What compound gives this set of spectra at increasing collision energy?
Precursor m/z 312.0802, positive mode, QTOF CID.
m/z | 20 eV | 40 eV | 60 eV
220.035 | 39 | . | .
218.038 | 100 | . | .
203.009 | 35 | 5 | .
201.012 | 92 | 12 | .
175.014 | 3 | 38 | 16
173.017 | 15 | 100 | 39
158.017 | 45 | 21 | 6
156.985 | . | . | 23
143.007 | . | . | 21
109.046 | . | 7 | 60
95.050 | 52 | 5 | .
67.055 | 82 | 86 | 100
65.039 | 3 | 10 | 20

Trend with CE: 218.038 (C9H10ClFNO2+) dominant early, 67.055 (C5H7+) dominant late.
Q: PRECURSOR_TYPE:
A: [M+H]+
Q: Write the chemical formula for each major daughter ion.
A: 218.038 C9H10ClFNO2+, 201.012 C9H7ClFO2+, 173.017 C8H7ClFO+, 158.017 C7H6ClFN+, 156.985 C7H3ClFO+, 143.007 C7H5ClF+, 109.046 C7H6F+, 67.055 C5H7+
Q: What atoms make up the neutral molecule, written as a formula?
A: C15H15ClFNO3
Q: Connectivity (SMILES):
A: COC(=O)C(NC(=O)C1CC=CC1)c1ccc(Cl)c(F)c1
